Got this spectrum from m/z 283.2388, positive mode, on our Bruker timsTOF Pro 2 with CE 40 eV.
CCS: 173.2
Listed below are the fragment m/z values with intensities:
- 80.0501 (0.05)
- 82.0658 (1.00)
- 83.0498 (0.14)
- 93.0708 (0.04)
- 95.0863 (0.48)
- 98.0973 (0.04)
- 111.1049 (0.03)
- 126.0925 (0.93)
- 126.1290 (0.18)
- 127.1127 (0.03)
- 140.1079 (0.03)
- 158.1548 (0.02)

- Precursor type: [M+H]+
- Formula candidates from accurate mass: C16H30N2O2 (+2.8 ppm), C9H27FN8O (+8.3 ppm)
- Which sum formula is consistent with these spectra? C16H30N2O2
- Neutral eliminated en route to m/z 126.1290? C8H15NO2
- SMILES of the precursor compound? COC1(C)CC(N(C)C(=O)CC2CCNCC2)C1(C)C
